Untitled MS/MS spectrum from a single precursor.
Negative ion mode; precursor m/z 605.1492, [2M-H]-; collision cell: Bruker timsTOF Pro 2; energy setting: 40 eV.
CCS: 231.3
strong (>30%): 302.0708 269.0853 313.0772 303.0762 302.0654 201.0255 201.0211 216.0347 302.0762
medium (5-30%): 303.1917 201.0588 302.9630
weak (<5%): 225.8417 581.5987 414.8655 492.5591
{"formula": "C12H17NO6S", "name": "(2R)-2-(2,4-dimethoxybenzenesulfonamido)butanoic acid", "smiles": "CCC(NS(=O)(=O)c1ccc(OC)cc1OC)C(=O)O"}
